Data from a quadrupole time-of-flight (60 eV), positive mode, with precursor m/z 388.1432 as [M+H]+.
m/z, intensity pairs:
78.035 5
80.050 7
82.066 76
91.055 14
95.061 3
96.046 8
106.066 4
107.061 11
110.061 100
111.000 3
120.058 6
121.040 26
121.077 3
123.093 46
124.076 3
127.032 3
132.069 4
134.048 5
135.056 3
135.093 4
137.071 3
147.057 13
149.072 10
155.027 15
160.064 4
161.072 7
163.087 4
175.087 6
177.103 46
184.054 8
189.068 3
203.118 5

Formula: C20H22ClN3O3
Smiles: CCN(C(=O)C1CC(=O)N(CCOc2ccccc2Cl)C1)c1cccnc1
Name: 1-[2-(2-chlorophenoxy)ethyl]-N-ethyl-5-oxo-N-(pyridin-3-yl)pyrrolidine-3-carboxamide
